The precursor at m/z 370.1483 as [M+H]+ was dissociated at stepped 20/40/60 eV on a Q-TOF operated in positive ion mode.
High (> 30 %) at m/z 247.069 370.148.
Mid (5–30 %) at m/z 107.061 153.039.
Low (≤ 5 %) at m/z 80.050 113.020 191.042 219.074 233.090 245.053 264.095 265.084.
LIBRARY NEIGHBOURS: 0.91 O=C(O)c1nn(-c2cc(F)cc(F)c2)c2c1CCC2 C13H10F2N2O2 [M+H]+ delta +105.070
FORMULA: C19H17F2N5O
FRAGMENTS: 247.069 C13H9F2N2O+, 80.050 C5H6N+
SMILES: O=C(c1nn(-c2ccc(F)c(F)c2)c2c1CCC2)N1CCc2[nH]ncc2C1
